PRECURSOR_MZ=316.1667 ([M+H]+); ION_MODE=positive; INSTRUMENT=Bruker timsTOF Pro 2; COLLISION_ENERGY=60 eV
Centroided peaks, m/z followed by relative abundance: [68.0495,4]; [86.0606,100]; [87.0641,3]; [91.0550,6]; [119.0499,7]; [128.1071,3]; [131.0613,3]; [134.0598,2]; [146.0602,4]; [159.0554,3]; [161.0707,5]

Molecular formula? C17H21N3O3. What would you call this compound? 2-[3-(2,3-dihydro-1-benzofuran-5-yl)-1,2,4-oxadiazol-5-yl]-4-(propan-2-yl)morpholine. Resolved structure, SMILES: CC(C)N1CCOC(c2nc(-c3ccc4c(c3)CCO4)no2)C1.
